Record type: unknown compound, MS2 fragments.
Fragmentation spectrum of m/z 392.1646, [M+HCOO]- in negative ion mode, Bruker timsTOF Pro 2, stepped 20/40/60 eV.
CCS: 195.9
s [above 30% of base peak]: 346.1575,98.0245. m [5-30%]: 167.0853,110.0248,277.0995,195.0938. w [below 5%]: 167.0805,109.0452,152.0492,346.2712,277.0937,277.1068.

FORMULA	C18H22FN3O3
SMILES	Cc1ccc(C(=O)NCCNC(=O)C2CC(=O)N(C3CC3)C2)cc1F
NAME	N-{2-[(1-cyclopropyl-5-oxopyrrolidin-3-yl)formamido]ethyl}-3-fluoro-4-methylbenzamide
